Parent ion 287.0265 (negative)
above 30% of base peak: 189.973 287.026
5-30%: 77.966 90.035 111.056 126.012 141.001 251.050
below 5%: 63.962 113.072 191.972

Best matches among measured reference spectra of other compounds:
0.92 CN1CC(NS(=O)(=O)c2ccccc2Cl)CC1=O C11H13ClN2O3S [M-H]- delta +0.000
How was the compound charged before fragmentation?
[M-H]-
Formulas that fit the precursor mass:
C11H13ClN2O3S (+0.8 ppm), C10H5FN8S (-1.4 ppm), C10H2F2N8O (+6.3 ppm), C8H13FO8S (+7.8 ppm), C11H13ClF4S (-8.6 ppm); 60 CHNOPSFCl formulas within 10 ppm
Proposed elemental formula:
C11H13ClN2O3S
Deduce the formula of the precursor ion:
C11H12ClN2O3S-
Product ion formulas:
251.050 C11H11N2O3S-, 189.973 C6H5ClNO2S-, 141.001 C6H5O2S-, 111.056 C5H7N2O-, 77.966 NO2S-
Substructures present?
lactam, sulfonamide, benzene ring, aryl chloride
Candidate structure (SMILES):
O=C1CCC(CNS(=O)(=O)c2ccccc2Cl)N1
MS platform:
Bruker timsTOF Pro 2
CE:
stepped 20/40/60 eV
Collision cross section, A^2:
161.4
